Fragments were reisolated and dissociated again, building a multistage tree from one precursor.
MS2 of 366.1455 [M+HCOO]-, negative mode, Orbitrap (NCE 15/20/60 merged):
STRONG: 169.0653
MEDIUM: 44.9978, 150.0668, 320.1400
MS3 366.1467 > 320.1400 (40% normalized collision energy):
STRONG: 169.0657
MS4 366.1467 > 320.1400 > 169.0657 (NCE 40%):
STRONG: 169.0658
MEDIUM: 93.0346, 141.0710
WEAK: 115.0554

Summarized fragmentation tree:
C20H20N3O4- -(CH2O2)-> C19H18N3O2- -(C7H9N3O)-> C12H9O-
Chemical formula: C19H19N3O2
Structural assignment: c1ccccc1-c1ccccc1OCCNC(=O)c1cc(C)[nH]n1
